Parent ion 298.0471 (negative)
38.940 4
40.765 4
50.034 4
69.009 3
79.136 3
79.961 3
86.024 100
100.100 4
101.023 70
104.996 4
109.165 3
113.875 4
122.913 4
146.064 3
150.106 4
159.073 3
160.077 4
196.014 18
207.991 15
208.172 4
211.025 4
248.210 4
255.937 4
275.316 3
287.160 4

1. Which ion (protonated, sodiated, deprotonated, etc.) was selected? [M-H]-
2. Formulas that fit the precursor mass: C15H13N3S2 (-2.4 ppm), C13H14ClNO5 (-5.6 ppm), C14H18ClNS2 (-8.5 ppm), C10H10F5N3S (+9.4 ppm); 51 CHNOPSFCl formulas within 10 ppm
3. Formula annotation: C13H14ClNO5
4. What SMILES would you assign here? C(=O)(O)C1CN(C(=O)c2ccc(Cl)cc2OC)CCO1
5. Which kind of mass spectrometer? Bruker timsTOF Pro 2
6. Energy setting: 40 eV
7. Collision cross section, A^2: 175.7
